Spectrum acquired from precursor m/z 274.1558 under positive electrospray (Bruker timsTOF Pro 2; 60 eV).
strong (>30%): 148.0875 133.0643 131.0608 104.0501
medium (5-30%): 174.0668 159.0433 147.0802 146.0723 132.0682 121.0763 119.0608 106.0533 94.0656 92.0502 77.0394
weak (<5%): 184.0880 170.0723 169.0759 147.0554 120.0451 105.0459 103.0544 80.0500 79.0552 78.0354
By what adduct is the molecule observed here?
[M+H]+
Exact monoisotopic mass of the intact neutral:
273.1477
Major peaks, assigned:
148.0875 C8H10N3+, 146.0723 C8H8N3+, 132.0682 C8H8N2+, 131.0608 C8H7N2+, 119.0608 C7H7N2+, 104.0501 C7H6N+, 94.0656 C6H8N+, 77.0394 C6H5+
From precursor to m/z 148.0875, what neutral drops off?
C7H10O2
What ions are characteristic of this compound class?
77.0394 = phenyl
Molecular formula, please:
C15H19N3O2
rdbe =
8
Q: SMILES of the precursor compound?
Cc1cc(NC(=O)C2OC(C)CC2C)cc2[nH]ncc12
